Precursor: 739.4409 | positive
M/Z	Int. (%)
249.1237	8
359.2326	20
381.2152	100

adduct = [2M+Na]+
formula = C21H30N2O3
fragments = 381.2152 C21H30N2NaO3+; 249.1237 C13H17N2O3+
groups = amide; lactam; benzene ring; long alkyl chain
name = N-cyclooctyl-N-methyl-2-[4-(2-oxopyrrolidin-1-yl)phenoxy]acetamide
smiles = CN(C(=O)COc1ccc(N2CCCC2=O)cc1)C1CCCCCCC1
instrument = Bruker timsTOF Pro 2
collision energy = 20/40/60 eV combined
ccs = 272.8
